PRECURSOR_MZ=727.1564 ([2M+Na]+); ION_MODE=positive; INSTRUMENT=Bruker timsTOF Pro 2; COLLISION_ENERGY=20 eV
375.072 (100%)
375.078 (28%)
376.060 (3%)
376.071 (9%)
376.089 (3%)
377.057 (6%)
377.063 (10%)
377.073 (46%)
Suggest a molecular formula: C16H17ClN2O5
